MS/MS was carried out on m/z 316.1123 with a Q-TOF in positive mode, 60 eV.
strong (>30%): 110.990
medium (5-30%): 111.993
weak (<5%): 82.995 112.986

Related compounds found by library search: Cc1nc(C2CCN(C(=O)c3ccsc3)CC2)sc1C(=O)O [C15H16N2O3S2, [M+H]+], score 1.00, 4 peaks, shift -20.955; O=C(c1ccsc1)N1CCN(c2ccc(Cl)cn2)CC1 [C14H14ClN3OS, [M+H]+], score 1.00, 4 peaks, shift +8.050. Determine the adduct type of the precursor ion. [M+H]+. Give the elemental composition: C16H17N3O2S. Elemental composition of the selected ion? C16H18N3O2S+. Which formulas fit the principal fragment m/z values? 110.990 C5H3OS+; 82.995 C4H3S+. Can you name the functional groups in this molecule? amide; pyridine; pyrrolidine; thiophene. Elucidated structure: Cc1ccnc(NC(=O)C2CCCN2C(=O)c2cccs2)c1.
